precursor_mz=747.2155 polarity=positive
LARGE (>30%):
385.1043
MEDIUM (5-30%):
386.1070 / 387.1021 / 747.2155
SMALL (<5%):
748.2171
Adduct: [2M+Na]+
Formula: C17H19ClN4O3
Precursor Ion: C34H38Cl2N8NaO6+
Instrument: Bruker timsTOF Pro 2
Collision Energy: 20 eV
Ccs: 270.4
